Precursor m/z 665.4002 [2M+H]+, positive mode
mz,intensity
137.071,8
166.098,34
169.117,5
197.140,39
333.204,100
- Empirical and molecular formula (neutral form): C16H24N6O2
- Fragmentation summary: 333.204 C16H25N6O2+; 197.140 C9H17N4O+; 166.098 C8H12N3O+
- Double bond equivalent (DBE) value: 8
- Connectivity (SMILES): Cc1cc(CC(=O)N(C)CC2OCCC2c2nc(C)n[nH]2)n(C)n1
- Instrument: Bruker timsTOF Pro 2
- Collision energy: 20/40/60 eV combined
